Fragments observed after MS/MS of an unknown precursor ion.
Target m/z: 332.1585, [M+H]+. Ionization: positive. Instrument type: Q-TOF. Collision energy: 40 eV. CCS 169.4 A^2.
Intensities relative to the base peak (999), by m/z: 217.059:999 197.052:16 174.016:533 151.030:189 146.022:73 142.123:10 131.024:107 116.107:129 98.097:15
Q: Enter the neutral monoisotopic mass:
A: 331.1508
Q: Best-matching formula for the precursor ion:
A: C15H21F3N3O2+
Q: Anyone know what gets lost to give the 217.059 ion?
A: C6H13NO
Q: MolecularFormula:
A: C15H20F3N3O2
Q: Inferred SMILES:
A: CC1(C)CN(CCNC(=O)c2cnccc2C(F)(F)F)CCO1
